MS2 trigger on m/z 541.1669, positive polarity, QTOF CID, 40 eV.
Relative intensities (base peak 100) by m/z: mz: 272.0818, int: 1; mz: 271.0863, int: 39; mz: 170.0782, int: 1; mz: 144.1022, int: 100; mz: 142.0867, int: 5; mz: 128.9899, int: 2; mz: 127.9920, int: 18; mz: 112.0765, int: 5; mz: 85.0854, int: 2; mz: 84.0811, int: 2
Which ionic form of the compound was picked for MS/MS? [2M+H]+. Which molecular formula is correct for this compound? C10H14N4O3S. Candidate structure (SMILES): C1CC(C)(C(=O)OC)CN1C(=O)Nc1nncs1.
